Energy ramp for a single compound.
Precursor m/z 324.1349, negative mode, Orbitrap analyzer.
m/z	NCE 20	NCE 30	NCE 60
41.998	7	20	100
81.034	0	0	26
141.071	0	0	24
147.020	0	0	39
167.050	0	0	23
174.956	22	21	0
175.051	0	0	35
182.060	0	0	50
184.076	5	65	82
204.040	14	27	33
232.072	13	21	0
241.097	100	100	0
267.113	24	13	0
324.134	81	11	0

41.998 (CNO-) becomes the base peak at high energy, while 241.097 (C14H13N2O2-) holds that role at low energy.
Question: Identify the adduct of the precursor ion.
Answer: [M-H]-
Question: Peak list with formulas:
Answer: 267.113 C16H15N2O2-, 241.097 C14H13N2O2-, 232.072 C11H10N3O3-, 204.040 C9H6N3O3-, 184.076 C12H10NO-, 182.060 C12H8NO-, 175.051 C9H7N2O2-, 167.050 C12H7O-
Question: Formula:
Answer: C18H19N3O3
Question: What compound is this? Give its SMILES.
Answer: CNC(=O)c1cc(C(=O)NC2CC2)cn(Cc2ccccc2)c1=O
